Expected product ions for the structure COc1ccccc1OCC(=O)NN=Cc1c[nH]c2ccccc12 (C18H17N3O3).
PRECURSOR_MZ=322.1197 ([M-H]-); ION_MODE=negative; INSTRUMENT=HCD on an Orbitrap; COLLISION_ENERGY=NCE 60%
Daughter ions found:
108.0210 (100), 141.0451 (96, C9H5N2-), 146.0604 (49), 123.0445 (21, C7H7O2-), 142.0654 (11), 107.0370 (7), 128.0498 (5, C9H6N-), 41.9980 (5, CNO-), 143.0609 (5, C9H7N2-), 116.0500 (3, C8H6N-), 157.0639 (2, C9H7N3-)
